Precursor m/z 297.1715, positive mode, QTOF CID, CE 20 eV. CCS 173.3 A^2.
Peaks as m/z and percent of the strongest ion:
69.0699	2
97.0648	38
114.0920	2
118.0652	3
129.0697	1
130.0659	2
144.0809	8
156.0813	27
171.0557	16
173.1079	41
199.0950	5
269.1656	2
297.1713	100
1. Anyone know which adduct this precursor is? [M+H]+
2. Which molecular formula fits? C17H20N4O
3. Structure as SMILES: O=C(C1CC1(C)C)N1CCc2c(nnn2-c2ccccc2)C1
